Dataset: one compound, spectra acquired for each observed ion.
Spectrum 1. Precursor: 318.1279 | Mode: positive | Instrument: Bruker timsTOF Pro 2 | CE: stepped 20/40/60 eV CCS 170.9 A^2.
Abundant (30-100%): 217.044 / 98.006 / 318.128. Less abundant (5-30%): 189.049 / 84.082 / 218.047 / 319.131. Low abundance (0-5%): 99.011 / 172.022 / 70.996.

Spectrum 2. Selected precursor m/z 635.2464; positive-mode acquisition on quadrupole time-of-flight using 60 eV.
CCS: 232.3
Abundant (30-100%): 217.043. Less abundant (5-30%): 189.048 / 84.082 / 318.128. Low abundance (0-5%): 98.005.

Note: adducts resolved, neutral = 317.1206 from 318.1279 as [M+H]+; 317.1196 from 635.2464 as [2M+H]+.
What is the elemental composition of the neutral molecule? C16H19N3O2S. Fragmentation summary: from the [2M+H]+ precursor, 217.043 C11H9N2OS+; 189.048 C10H9N2S+; 84.082 C5H10N+. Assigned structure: O=C(c1cccc(NCc2cnsc2)c1)N1CCCC(O)C1.
